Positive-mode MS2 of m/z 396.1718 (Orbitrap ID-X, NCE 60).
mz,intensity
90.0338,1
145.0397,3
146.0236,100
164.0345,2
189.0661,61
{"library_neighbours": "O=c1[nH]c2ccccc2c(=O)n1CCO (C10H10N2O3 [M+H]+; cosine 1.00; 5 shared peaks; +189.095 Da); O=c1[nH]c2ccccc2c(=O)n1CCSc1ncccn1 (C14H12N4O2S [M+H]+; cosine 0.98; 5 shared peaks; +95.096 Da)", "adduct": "[M+H]+", "formula": "C22H22FN3O3", "precursor_ion": "C22H23FN3O3+", "fragments": "189.0661 C10H9N2O2+, 146.0236 C8H4NO2+", "class": "Carbonyl compounds", "name": "Ketanserin", "smiles": "c1cc(C(=O)C2CCN(CCn3c(=O)[nH]c4ccccc4c3=O)CC2)ccc1F"}
